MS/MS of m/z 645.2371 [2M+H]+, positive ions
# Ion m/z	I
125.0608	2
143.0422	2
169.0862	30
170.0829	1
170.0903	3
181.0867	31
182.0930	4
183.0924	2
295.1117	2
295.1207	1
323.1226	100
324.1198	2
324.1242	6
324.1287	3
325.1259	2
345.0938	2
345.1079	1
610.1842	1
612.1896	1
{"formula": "C13H17F3N2O4", "fragments": "169.0862 C9H13O3+", "smiles": "COc1cc(CNC(=O)NCC(F)(F)F)ccc1OCCO", "instrument": "Bruker timsTOF Pro 2", "collision_energy": "20 eV", "ccs": "227.2"}
